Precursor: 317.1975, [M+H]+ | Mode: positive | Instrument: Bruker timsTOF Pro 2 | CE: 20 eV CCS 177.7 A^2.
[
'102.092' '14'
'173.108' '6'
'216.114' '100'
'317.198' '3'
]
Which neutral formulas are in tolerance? C17H24N4O2 (+0.9 ppm), C12H24F4N4O (+5.1 ppm), C14H28N4O2S (-9.7 ppm); 19 CHNOPSFCl formulas within 10 ppm
Elemental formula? C17H24N4O2
Annotated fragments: 216.114 C12H14N3O+; 173.108 C11H13N2+; 102.092 C5H12NO+
Which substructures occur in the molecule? alcohol, urea, benzene ring, piperidine, imidazole
Resolved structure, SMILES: CC(C)C(NC(=O)N1CCCC(O)C1)c1nc2ccccc2[nH]1
